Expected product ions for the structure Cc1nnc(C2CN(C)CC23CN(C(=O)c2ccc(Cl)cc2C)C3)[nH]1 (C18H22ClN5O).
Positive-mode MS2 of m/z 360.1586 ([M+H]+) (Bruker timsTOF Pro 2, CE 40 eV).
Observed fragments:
strong (>30%): 153.011
medium (5-30%): 125.016 136.088 148.088 179.130 360.159
weak (<5%): 96.081 108.082 134.072 177.114 191.130
